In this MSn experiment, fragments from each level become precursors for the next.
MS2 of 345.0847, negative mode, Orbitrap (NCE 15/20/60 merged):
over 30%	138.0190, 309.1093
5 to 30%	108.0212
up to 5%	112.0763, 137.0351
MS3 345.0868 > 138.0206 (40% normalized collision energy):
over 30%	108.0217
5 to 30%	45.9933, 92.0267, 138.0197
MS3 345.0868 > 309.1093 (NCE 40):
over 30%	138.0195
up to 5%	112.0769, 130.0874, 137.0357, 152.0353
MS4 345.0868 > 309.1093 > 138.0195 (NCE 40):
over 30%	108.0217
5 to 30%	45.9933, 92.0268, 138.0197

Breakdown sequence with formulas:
C14H18ClN2O6- -(C8H14ClNO3)-> C6H4NO3-
C14H18ClN2O6- -(ClH)-> C14H17N2O6- -(C8H13NO3)-> C6H4NO3-
Adduct: [M+Cl]-
Formula: C14H18N2O6
Smiles: CC(C)(CCC(=O)O)NC(=O)COc1ccc([N+](=O)[O-])cc1
